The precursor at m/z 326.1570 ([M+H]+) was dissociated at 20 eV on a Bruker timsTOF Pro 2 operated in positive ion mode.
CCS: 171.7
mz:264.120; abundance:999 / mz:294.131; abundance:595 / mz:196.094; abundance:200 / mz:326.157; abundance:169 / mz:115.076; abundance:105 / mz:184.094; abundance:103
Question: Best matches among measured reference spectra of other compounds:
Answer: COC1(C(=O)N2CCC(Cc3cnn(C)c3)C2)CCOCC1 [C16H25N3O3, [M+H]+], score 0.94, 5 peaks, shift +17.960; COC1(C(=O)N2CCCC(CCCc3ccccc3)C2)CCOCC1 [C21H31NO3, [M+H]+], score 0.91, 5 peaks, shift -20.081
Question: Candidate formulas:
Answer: C17H21F2NO3 (+2.4 ppm), C13H20FN7S (+3.8 ppm), C11H22F2N5O2P (+5.6 ppm), C12H19F4N5O (-8.8 ppm); 32 CHNOPSFCl formulas within 10 ppm
Question: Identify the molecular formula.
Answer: C17H21F2NO3
Question: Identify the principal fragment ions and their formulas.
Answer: 294.131 C16H18F2NO2+, 264.120 C15H16F2NO+, 196.094 C11H12F2N+, 184.094 C10H12F2N+, 115.076 C6H11O2+
Question: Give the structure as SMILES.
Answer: c1(F)cccc(F)c1C1CCN(C(=O)C2(OC)CCOCC2)C1
Question: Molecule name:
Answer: 3-(2,6-difluorophenyl)-1-(4-methoxyoxane-4-carbonyl)pyrrolidine
